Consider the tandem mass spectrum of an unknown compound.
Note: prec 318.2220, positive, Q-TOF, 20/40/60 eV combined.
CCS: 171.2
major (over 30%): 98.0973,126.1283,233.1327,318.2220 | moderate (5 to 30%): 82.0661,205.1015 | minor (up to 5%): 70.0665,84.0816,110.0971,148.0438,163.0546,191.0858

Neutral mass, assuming [M+H]+: 318.2220 - 1.0073 = 317.2147 Da.
How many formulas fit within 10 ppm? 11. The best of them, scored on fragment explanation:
C23H27N +1.2 ppm, 99%
C13H25F2N7 +2.4 ppm, 98%
C15H31N3O2S +3.2 ppm, 97%
C17H32ClNO2 +8.1 ppm, 91%
Tied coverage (C15H31N3O2S / C23H27N). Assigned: C15H31N3O2S | +3.2 ppm | RDBE 2
Top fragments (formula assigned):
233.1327 C10H21N2O2S+, loss of piperidine (C5H11N)
205.1015 C8H17N2O2S+, loss of C7H15N
126.1283 C8H16N+, loss of C7H16N2O2S
98.0973 C6H12N+, loss of C9H20N2O2S
82.0661 C5H8N+, loss of C10H24N2O2S
Best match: CC(C)NS(=O)(=O)C1CCN(CCCN2CCCCC2)C1 [C15H31N3O2S]
